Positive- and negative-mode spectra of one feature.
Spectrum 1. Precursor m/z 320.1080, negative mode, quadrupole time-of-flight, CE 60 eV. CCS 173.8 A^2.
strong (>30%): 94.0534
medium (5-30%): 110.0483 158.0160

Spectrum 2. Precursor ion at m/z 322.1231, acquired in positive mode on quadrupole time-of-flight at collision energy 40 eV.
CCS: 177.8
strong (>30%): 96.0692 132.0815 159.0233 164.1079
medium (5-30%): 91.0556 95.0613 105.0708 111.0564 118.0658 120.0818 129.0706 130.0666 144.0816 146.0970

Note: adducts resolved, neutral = 321.1153 from 320.1080 as [M-H]-; 321.1158 from 322.1231 as [M+H]+.
{"formula": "C15H19N3O3S", "fragments": "from the [M+H]+ precursor, 164.1079 C10H14NO+, 144.0816 C10H10N+, 132.0815 C9H10N+, 105.0708 C8H9+, 96.0692 C5H8N2+", "smiles": "Cc1n[nH]c(C)c1S(=O)(=O)N1CCOC(c2ccccc2)C1"}
